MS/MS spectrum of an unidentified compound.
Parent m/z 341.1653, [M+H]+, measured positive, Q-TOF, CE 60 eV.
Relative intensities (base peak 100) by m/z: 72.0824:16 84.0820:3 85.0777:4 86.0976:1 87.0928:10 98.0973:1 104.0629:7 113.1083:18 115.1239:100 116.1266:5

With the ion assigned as [M+H]+, the free molecule has mass 341.1653 - 1.0073 = 340.1580.
Elemental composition C15H24N4O3S (+3.3 ppm, RDBE 6), picked from 44 formulas within 10 ppm.
Fragment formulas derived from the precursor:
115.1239 C6H15N2+, loss of C9H10N2O3S
113.1083 C6H13N2+, loss of C9H12N2O3S
104.0629 C8H8+, loss of C7H17N4O3S
87.0928 C4H11N2+, loss of C11H14N2O3S
72.0824 C4H10N+, loss of C11H15N3O3S
Likely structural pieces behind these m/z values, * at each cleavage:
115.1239 *N1CCN(CC)CC1
113.1083 *N1CCN(CC)CC1
104.0629 *Cc1ccc(C*)cc1
87.0928 *N1CCN(*)CC1
Record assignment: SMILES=c1cc(CNC(=O)N2CCN(CC)CC2)ccc1CS(N)(=O)=O; formula=C15H24N4O3S
